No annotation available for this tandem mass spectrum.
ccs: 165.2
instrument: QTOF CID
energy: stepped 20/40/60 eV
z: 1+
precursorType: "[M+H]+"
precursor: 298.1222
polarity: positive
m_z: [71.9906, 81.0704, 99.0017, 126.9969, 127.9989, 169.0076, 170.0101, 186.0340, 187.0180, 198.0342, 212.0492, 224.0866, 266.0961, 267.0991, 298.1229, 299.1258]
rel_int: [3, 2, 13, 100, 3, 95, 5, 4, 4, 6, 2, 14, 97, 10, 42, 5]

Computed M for [M+H]+: 298.1222 - 1.0073 = 297.1149
Elemental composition C13H19N3O3S (+0.7 ppm, RDBE 6), picked from 33 formulas within 10 ppm.
MS2 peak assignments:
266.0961 C12H16N3O2S+, loss of methanol (CH4O)
224.0866 C10H14N3OS+, loss of C3H6O2 (methyl acetate or propionic acid)
198.0342 C7H8N3O2S+, loss of C6H12O
186.0340 C6H8N3O2S+, loss of C7H12O
169.0076 C6H5N2O2S+, loss of C7H15NO
126.9969 C4H3N2OS+, loss of C9H17NO2
99.0017 C3H3N2S+, loss of C10H17NO3
Bond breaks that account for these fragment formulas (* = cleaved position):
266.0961 *C1CCCN(C(=O)c2csc(NC(C)=O)n2)CC1
224.0866 *Nc1nc(C(=O)N2CCCC(*)CC2)cs1
186.0340 *N(*)C(=O)c1csc(NC(C)=O)n1
169.0076 *C(=O)c1csc(NC(C)=O)n1
Everything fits O=C(c1csc(NC(C)=O)n1)N1CCCC(OC)CC1, a C13H19N3O3S molecule.
